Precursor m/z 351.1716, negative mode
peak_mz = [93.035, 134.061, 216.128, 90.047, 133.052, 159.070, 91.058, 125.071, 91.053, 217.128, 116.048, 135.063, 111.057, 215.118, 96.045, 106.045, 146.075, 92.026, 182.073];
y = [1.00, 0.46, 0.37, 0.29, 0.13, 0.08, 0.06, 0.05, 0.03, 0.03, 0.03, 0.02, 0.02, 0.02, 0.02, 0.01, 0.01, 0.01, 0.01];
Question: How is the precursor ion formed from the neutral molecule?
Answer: [M-H]-
Question: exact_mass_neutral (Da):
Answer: 352.1787
Question: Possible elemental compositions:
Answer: C21H24N2O3 (+0.5 ppm), C13H25FN4O6 (+8.7 ppm), C17H28N4S2 (+9.5 ppm), C16H22F2N6O (-9.8 ppm); 47 CHNOPSFCl formulas within 10 ppm
Question: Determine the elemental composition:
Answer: C21H24N2O3
Question: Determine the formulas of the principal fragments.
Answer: 216.128 C13H16N2O-, 134.061 C8H8NO-, 133.052 C8H7NO-, 93.035 C6H5O-, 90.047 C7H6-
Question: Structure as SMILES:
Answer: CC(=O)N1CCC(NC(=O)c2ccc(COc3ccccc3)cc2)CC1
Question: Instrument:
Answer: Bruker timsTOF Pro 2
Question: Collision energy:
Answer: 60 eV
Question: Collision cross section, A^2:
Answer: 200.7
